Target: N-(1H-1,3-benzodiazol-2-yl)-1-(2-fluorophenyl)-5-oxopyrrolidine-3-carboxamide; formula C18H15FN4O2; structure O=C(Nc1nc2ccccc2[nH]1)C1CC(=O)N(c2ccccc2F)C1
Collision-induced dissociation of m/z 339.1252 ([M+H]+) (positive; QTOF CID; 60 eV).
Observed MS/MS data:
big peaks [> 30 %]: [124.057 [C7H7FN+],134.072]
mid-size peaks [5–30 %]: [77.039 [C6H5+],146.072,160.051 [C8H6N3O+],170.072,188.082 [C10H10N3O+]]
